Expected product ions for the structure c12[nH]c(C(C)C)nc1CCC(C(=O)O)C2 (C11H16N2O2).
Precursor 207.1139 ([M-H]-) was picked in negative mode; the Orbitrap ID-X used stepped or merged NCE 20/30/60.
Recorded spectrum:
44.998 60 CHO2-
107.061 35 C6H7N2-
122.085 42 C7H10N2-
135.092 316 C8H11N2-
163.124 754 C10H15N2-
207.114 999 C11H15N2O2-
